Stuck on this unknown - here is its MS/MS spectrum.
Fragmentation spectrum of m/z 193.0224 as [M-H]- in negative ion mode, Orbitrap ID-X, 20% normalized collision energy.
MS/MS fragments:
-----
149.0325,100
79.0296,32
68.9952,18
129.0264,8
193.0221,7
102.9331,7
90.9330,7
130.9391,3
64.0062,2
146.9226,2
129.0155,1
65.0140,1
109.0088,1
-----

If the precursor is [M-H]-, then M = 193.0224 + 1.0073 = 194.0297 Da.
5 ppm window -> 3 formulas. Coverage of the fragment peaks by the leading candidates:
C11H8ClF -0.9 ppm, 0%
C9H4F2N2O +2.6 ppm, 25%
C6H5F3N2O2 -3.3 ppm, 90%
Evidence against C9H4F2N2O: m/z 149.0325 is matched only by C5H4F3N2- from C6H5F3N2O2.
Since C6H5F3N2O2 explains more fragment intensity than any rival, it was chosen (-3.3 ppm, RDBE 4).
Taking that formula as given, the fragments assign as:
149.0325 C5H4F3N2-, loss of carbon dioxide (CO2)
129.0264 C5H3F2N2-, loss of CHFO2
79.0296 C4H3N2-, loss of C2HF3O2
68.9952 CF3-, loss of C5H4N2O2
Record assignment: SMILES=Cn1nc(C(F)(F)F)cc1C(=O)O; formula=C6H5F3N2O2
